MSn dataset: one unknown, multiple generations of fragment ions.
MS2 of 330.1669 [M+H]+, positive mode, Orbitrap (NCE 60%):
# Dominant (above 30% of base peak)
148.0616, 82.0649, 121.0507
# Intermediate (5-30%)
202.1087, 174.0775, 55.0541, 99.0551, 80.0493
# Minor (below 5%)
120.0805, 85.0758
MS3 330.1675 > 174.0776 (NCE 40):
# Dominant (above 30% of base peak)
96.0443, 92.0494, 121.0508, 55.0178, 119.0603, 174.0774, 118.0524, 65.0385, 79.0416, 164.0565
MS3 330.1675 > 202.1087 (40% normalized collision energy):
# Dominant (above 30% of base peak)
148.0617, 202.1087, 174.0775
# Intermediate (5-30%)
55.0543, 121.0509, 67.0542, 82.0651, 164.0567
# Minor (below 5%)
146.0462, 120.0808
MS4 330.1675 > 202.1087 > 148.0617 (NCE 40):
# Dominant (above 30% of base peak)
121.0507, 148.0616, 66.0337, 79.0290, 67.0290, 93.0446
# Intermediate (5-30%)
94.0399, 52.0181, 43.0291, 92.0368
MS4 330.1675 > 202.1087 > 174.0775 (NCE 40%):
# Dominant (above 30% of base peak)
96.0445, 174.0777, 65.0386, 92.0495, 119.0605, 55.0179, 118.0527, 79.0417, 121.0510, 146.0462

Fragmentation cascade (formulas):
C15H20N7O2+ -(C7H12N2O2)-> C8H8N5+
C15H20N7O2+ -(C5H8N2O2)-> C10H12N5+ -(C4H6)-> C6H6N5+
C15H20N7O2+ -(C5H8N2O2)-> C10H12N5+ -(C2H4)-> C8H8N5+
What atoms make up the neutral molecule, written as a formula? C15H19N7O2
Inferred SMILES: O=C1CN(C(=O)C2CCN(c3ccc4nncn4n3)CC2)CCN1
